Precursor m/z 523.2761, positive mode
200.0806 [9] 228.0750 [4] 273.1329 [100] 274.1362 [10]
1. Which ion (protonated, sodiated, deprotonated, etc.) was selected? [2M+Na]+
2. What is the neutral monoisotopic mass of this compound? 250.1430
3. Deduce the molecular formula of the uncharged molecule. C12H18N4O2
4. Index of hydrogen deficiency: 6
5. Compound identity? 2-({1H,4H,5H,6H-cyclopenta[c]pyrazol-3-yl}formamido)-N,N-dimethylpropanamide
6. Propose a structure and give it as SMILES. CC(NC(=O)c1n[nH]c2c1CCC2)C(=O)N(C)C
7. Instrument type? Bruker timsTOF Pro 2
8. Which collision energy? 40 eV
9. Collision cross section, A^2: 217.4
